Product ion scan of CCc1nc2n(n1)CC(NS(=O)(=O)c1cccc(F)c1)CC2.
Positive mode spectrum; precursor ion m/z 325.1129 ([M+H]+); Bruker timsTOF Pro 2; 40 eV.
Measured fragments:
[95.030, 0.12],[111.080, 1.00],[124.088, 0.75],[137.083, 0.07],[138.104, 0.36],[148.088, 0.10],[150.103, 0.63],[151.102, 0.12],[158.992, 0.11],[165.114, 0.09],[166.122, 0.15],[325.113, 0.47]
